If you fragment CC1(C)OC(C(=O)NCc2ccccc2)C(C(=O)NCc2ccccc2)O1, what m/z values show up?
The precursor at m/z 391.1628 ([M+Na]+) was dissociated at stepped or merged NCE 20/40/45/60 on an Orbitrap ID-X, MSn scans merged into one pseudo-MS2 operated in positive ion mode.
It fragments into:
strong (>30%): 391.163 [C21H24N2NaO4+]
medium (5-30%): 65.038 149.023
weak (<5%): 91.053 121.028
